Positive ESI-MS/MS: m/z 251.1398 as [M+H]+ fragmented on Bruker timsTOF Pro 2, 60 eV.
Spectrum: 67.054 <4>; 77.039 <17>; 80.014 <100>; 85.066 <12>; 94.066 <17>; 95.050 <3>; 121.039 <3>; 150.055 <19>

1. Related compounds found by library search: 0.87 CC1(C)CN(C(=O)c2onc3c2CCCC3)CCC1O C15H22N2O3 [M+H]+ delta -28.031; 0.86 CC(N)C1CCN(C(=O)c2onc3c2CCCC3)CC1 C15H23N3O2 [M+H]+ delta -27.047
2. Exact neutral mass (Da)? 250.1317
3. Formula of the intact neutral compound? C13H18N2O3
4. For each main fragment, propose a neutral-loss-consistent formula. 150.055 C8H8NO2+; 94.066 C6H8N+; 80.014 C4H2NO+
5. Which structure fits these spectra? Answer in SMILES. COCC1CCN1C(=O)c1onc2c1CCCC2
